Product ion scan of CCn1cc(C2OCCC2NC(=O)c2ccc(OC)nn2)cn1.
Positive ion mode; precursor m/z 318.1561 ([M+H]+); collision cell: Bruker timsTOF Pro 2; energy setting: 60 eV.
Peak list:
80.0497	8 [C5H6N+]
81.0452	100 [C4H5N2+]
82.0293	6 [C4H4NO+]
107.0609	5 [C6H7N2+]
109.0398	21 [C5H5N2O+]
109.0766	37 [C6H9N2+]
119.0609	5 [C7H7N2+]
137.0346	9 [C6H5N2O2+]
Ion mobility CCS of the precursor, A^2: 173.0
